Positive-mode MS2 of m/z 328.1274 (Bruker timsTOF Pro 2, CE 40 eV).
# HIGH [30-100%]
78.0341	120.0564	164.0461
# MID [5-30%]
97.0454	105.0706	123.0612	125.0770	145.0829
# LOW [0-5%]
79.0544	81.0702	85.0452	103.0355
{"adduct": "[M+H]+", "neutral_mass": "327.1195", "precursor_ion": "C15H17F3N3O2+", "fragments": "164.0461 C7H6N3O2+; 145.0829 C8H11F2+; 103.0355 C5H5F2+; 97.0454 C6H6F+; 85.0452 C5H6F+; 81.0702 C6H9+; 79.0544 C6H7+; 78.0341 C5H4N+", "formula": "C15H16F3N3O2", "rdbe": "8", "groups": "pyridine, trifluoromethyl", "smiles": "O=c1onc(-c2ccccn2)n1CC1CCC(C(F)(F)F)CC1"}
